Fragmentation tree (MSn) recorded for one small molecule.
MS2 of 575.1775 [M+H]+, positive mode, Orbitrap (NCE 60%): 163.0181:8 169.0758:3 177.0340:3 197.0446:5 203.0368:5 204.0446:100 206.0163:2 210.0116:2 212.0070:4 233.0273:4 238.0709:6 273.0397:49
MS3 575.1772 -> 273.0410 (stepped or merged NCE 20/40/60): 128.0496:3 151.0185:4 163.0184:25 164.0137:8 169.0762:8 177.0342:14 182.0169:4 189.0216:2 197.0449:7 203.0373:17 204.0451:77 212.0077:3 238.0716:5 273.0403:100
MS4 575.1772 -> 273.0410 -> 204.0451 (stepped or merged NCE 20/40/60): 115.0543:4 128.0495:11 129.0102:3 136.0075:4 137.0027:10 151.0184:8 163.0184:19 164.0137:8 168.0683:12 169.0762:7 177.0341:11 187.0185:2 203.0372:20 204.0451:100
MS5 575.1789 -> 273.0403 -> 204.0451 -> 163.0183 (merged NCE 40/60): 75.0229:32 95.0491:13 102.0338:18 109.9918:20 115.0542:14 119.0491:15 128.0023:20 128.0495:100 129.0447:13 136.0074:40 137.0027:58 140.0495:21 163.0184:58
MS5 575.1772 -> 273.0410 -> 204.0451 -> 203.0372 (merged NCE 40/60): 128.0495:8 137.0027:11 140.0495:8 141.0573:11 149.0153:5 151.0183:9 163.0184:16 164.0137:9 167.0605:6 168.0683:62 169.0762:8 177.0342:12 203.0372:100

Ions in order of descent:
C27H27ClF3N6O3+ -(C15H18N4O3)-> C12H9ClF3N2+ -(CF3)-> C11H9ClN2+ -(C2H3N)-> C9H6ClN+
Q: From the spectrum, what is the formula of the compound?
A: C27H26ClF3N6O3
Q: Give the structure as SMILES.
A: CCOC(=O)C(N)Cc1ccc(-c2cc(OC(c3ccc(Cl)cc3-n3ccc(C)n3)C(F)(F)F)nc(N)n2)cc1
Q: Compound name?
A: Telotristat ethyl
